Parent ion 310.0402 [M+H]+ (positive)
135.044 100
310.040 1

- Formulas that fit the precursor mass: C10H16Cl2F3NS (-1.1 ppm), C9H2F3N9O (-1.7 ppm), C15H13Cl2NO2 (+1.9 ppm), C8H6F3N5O5 (+2.7 ppm), C11H11ClF3N3S (+4.8 ppm); 35 CHNOPSFCl formulas within 5 ppm
- Assigned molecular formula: C15H13Cl2NO2
- Write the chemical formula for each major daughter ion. 135.044 C8H7O2+
- What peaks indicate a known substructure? 135.044 = methylenedioxybenzyl or methoxybenzoyl
- Compute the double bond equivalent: 9
- Which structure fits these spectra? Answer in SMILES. Clc1cccc(CNCc2ccc3c(c2)OCO3)c1Cl
- Give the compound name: 1-(1,3-benzodioxol-5-yl)-N-(2,3-dichlorobenzyl)methanamine
- Which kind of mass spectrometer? Orbitrap ID-X
- Energy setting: NCE 15%
